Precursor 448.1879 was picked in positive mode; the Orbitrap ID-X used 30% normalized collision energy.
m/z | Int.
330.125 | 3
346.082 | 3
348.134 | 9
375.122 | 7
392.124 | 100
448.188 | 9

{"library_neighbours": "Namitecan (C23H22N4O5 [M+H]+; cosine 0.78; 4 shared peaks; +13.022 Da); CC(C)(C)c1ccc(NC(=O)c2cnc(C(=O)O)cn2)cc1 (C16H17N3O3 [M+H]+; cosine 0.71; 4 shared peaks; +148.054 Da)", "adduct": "[M+H]+", "formula": "C25H25N3O5", "precursor_ion": "C25H26N3O5+", "class": "Alkaloids and derivatives / Camptothecins", "smiles": "O(N=Cc1c2c(nc3ccccc13)-c1cc3c(c(=O)n1C2)COC(=O)C3(O)CC)C(C)(C)C", "name": "Gimatecan"}
